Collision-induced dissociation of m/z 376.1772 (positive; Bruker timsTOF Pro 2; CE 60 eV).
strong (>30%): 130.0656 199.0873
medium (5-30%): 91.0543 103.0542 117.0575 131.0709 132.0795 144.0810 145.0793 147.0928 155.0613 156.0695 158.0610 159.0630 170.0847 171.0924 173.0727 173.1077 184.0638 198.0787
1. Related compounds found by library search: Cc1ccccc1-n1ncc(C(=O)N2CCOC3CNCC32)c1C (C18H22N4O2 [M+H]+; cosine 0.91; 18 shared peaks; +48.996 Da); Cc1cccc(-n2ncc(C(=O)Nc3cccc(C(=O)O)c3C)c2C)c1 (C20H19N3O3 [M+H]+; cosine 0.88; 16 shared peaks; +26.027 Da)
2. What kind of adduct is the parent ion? [M+H]+
3. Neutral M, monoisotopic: 375.1695
4. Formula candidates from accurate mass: C21H21N5O2 (+1.1 ppm), C12H28Cl2FN7O (-4.6 ppm), C16H29F4NS2 (+5.8 ppm), C14H26N5O5P (+7.4 ppm); 71 CHNOPSFCl formulas within 10 ppm
5. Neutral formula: C21H21N5O2
6. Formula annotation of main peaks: 199.0873 C12H11N2O+, 173.1077 C11H13N2+, 171.0924 C11H11N2+, 156.0695 C10H8N2+, 130.0656 C9H8N+, 117.0575 C8H7N+, 103.0542 C8H7+, 91.0543 C7H7+
7. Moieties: amide, urea, benzene ring, pyrazole
8. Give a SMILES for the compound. Cc1cccc(-n2ncc(C(=O)Nc3cccc(N4CCNC4=O)c3)c2C)c1
